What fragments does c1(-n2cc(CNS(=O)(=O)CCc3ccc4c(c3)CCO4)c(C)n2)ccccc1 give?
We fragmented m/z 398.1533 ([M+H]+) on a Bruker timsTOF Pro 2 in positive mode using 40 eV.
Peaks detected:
m/z:
171.092; 159.092; 147.081; 186.103; 234.070; 130.066; 188.119; 145.076; 398.154
Abundance:
100; 43; 23; 15; 7; 4; 4; 3; 2
